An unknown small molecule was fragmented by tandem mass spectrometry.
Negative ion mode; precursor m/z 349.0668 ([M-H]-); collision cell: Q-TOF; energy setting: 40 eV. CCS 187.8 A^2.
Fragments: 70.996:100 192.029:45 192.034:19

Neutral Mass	350.0737
Precursor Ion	C16H14FN2O4S-
Fragments	192.029 C10H7FNS-
Formula	C16H15FN2O4S
Rdbe	10
Groups	carboxylic acid; amide; benzene ring; morpholine; thiazole; aryl fluoride
Smiles	Cc1nc(-c2ccc(F)cc2)sc1C(=O)N1CCOC(C(=O)O)C1
